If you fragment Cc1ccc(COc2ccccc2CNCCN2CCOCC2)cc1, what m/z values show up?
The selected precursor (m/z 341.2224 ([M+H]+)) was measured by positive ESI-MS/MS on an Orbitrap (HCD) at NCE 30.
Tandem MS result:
211.112 <21%> [C15H15O+] 148.112 <2%> [C10H14N+] 143.118 <3%> [C7H15N2O+] 114.091 <30%> [C6H12NO+] 105.069 <100%> [C8H9+] 58.065 <2%> [C3H8N+]
